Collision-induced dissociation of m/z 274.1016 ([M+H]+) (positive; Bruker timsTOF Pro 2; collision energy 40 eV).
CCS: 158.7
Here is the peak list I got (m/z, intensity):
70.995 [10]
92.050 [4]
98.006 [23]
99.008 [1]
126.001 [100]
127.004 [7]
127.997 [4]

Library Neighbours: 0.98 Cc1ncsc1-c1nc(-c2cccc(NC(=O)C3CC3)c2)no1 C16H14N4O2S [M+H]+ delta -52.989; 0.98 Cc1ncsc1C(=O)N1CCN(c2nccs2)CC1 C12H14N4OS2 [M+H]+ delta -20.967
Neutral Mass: 273.0936
Formula: C14H15N3OS
Fragments: 126.001 C5H4NOS+, 98.006 C4H4NS+, 92.050 C6H6N+
Smiles: Cc1ncsc1C(=O)N(Cc1ccccn1)C1CC1
Name: N-cyclopropyl-4-methyl-N-[(pyridin-2-yl)methyl]-1,3-thiazole-5-carboxamide
